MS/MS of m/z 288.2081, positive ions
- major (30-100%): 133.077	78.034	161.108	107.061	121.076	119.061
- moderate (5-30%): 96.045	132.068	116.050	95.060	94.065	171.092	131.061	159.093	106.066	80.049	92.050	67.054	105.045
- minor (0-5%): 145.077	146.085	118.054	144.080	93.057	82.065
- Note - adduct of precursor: [M+H]+
- Formulas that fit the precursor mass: C15H30NO2P (-2.1 ppm), C16H30ClNO (-2.7 ppm), C17H25N3O (+3.7 ppm), C7H23F2N9O (+5.1 ppm), C12H25F4N3 (+8.2 ppm); 8 CHNOPSFCl formulas within 10 ppm
- Which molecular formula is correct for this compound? C17H25N3O
- Annotate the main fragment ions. 161.108 C10H13N2+; 133.077 C8H9N2+; 132.068 C8H8N2+; 121.076 C7H9N2+; 119.061 C7H7N2+; 107.061 C6H7N2+; 96.045 C5H6NO+; 78.034 C5H4N+
- In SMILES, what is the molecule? O=C(NCC1CCCC1)C1CCCN(c2ccccn2)C1
- MS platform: Bruker timsTOF Pro 2
- Collision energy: 60 eV
- Collision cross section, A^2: 171.5
